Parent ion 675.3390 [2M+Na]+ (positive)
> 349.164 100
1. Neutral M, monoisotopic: 326.1743
2. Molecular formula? C18H22N4O2
3. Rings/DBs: 10
4. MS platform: Bruker timsTOF Pro 2
5. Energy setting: 40 eV
6. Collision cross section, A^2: 252.9
